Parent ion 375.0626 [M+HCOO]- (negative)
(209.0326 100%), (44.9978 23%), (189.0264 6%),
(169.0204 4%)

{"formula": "C14H13F3N2O2S", "fragments": "209.0326 C10H4F3N2-, 189.0264 C10H3F2N2-, 169.0204 C10H2FN2-", "smiles": "CC(CS(C)(=O)=O)n1ccc2c(C(F)(F)F)c(C#N)ccc21", "instrument": "Orbitrap ID-X", "collision_energy": "merged NCE 15/20/60"}
